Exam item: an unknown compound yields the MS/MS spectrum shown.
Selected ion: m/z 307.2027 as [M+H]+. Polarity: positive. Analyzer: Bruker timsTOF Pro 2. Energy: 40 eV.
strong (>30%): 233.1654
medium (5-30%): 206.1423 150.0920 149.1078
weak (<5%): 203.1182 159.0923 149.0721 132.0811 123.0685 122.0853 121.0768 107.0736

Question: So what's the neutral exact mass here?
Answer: 306.1943
Question: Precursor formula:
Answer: C17H27N2O3+
Question: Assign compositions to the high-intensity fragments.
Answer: 233.1654 C14H21N2O+; 150.0920 C9H12NO+; 149.1078 C9H13N2+
Question: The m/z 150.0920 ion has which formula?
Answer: C9H12NO+
Question: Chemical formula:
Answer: C17H26N2O3
Question: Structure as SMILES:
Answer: CCOC(=O)C(C)Nc1ccc(C)c(NC(=O)C(C)(C)C)c1
Question: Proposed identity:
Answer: ethyl 2-{[3-(2,2-dimethylpropanamido)-4-methylphenyl]amino}propanoate
